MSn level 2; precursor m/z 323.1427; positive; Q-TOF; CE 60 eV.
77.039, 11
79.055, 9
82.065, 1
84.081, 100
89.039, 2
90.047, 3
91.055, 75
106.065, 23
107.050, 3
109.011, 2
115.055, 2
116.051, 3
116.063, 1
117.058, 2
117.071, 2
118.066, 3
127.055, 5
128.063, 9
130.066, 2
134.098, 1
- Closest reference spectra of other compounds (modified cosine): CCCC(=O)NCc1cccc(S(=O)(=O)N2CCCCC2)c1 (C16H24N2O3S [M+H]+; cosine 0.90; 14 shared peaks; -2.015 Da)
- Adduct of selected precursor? [M+H]+
- Formulas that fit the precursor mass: C16H22N2O3S (+1.0 ppm), C15H24ClFO4 (+2.2 ppm), C13H23FN2O4S (-2.6 ppm), C15H27ClO3S (-4.7 ppm), C13H26N2O3S2 (-9.5 ppm); 45 CHNOPSFCl formulas within 10 ppm
- So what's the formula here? C16H22N2O3S
- Elemental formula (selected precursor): C16H23N2O3S+
- Are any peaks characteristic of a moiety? 91.055 = benzyl/tropylium; 84.081 = tetrahydropyridinium (piperidine type); 77.039 = phenyl
- Rings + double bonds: 7
- SMILES: O=C(NCc1cccc(S(=O)(=O)N2CCCCC2)c1)C1CC1
